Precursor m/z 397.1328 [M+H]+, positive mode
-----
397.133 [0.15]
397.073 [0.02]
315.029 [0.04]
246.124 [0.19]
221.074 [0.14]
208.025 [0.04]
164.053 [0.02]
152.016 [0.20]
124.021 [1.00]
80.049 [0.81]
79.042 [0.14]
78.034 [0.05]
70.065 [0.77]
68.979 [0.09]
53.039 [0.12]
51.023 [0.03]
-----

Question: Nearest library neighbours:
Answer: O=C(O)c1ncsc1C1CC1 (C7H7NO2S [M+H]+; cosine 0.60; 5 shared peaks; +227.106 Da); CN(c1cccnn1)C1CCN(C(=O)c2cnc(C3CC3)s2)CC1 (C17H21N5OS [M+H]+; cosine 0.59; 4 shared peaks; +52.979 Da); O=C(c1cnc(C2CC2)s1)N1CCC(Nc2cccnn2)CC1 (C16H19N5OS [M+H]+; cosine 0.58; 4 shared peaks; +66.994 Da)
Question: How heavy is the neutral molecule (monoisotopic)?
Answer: 396.1256
Question: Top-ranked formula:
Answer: C20H20N4O3S
Question: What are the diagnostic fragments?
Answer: 70.065 = pyrrolinium (proline/pyrrolidine immonium)
Question: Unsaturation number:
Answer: 13
Question: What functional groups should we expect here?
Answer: amide; methoxy; thioether; benzene ring; pyridine; pyrrolidine
Question: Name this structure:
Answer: 1-{2-[3-(2-METHOXYPHENYL)-1,2,4-OXADIAZOL-5-YL]PYRROLIDIN-1-YL}-2-(PYRIDIN-4-YLSULFANYL)ETHAN-1-ONE
Question: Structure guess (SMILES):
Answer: COc1ccccc1-c1noc(C2CCCN2C(=O)CSc2ccncc2)n1
Question: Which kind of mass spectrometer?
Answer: Orbitrap ID-X, MSn scans merged into one pseudo-MS2
Question: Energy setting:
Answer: NCE 20/30/40/60 merged
